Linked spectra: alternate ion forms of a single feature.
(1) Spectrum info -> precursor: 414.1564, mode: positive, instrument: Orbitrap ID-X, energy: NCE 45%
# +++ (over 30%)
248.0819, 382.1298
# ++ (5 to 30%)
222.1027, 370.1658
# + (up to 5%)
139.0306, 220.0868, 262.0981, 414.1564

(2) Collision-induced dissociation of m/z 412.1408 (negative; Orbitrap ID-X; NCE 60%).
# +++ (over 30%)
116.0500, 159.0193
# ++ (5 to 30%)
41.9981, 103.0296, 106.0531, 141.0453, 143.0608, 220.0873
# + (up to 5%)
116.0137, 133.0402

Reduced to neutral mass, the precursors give 413.1491 from 414.1564 as [M+H]+; 413.1481 from 412.1408 as [M-H]-.
Neutral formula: C23H19N5O3. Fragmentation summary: from the [M-H]- precursor, 220.0873 C14H10N3-; 159.0193 C8H3N2O2-; 143.0608 C9H7N2-; 116.0500 C8H6N-; 41.9981 CNO-. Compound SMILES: COC(=O)Nc1ccc(NC(=O)c2cn(-c3ccccc3)nc2-c2cccnc2)cc1.
